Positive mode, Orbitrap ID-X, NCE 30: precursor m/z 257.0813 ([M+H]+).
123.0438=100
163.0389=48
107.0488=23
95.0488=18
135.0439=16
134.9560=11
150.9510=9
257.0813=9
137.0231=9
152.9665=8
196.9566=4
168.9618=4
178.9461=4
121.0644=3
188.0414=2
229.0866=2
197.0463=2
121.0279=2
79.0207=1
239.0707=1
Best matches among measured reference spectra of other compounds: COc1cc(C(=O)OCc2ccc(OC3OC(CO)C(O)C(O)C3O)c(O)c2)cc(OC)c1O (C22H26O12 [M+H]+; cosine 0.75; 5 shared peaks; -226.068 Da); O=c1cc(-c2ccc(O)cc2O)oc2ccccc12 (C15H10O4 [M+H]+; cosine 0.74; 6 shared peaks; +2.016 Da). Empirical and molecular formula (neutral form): C15H12O4. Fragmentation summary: 163.0389 C9H7O3+; 137.0231 C7H5O3+; 135.0439 C8H7O2+; 123.0438 C7H7O2+; 107.0488 C7H7O+; 95.0488 C6H7O+. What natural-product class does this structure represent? Shikimates and Phenylpropanoids > Isoflavonoids. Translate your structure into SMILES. O=C1c2ccc(O)cc2OCC1c1ccc(O)cc1. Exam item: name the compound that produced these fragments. s-dihydrodaidzein. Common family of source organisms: Fabaceae.
